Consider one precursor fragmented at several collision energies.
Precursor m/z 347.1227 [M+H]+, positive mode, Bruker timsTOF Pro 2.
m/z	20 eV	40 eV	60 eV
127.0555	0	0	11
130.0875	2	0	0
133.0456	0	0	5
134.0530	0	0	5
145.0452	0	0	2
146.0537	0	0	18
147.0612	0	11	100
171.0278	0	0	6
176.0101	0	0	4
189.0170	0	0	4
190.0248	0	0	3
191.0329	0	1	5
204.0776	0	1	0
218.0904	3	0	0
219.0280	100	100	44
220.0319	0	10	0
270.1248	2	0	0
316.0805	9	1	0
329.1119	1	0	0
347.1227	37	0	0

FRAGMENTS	219.0280 C12H8FOS+
FORMULA	C18H19FN2O2S
SMILES	Cc1sc(C(=O)NC2CCC(=O)N(C)C2)cc1-c1ccc(F)cc1
